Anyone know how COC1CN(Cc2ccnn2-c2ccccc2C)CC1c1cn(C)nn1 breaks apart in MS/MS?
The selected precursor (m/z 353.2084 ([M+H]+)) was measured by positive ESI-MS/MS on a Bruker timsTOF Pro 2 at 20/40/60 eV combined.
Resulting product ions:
Peak;m/z;intensidad [%];asignación
1;117.0654;7;
2;129.0586;8;
3;130.0657;7;
4;143.0736;6;
5;144.0816;26;
6;156.0690;25;C10H8N2+
7;171.0926;100;C11H11N2+
8;353.2088;67;C19H25N6O+
Ion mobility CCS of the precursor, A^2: 181.5
